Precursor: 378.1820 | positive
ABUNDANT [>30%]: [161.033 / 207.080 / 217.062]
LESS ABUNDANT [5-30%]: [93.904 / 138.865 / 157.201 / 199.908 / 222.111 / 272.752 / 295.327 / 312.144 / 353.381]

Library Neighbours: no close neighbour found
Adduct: [M+H-NH3]+
Formula: C22H26N4O3
Smiles: CCn1c(=O)[nH]c2cc(C(=O)NCC(N)c3ccc(C(C)C)cc3)ccc2c1=O
Instrument: Bruker timsTOF Pro 2
Collision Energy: 40 eV
Ccs: 214.1
